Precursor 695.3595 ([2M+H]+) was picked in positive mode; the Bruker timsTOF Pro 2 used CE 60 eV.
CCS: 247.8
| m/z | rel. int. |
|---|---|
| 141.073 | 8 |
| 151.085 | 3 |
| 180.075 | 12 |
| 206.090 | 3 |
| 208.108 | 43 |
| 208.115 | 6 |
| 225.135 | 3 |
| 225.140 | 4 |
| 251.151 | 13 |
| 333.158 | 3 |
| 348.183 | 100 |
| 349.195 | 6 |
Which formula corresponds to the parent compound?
C17H22FN5O2
Precursor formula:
C34H45F2N10O4+
How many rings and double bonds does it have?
9
Give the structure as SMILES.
CC(NC1CCN(c2cc(=O)n(C)c(=O)n2C)C1)c1ccncc1F
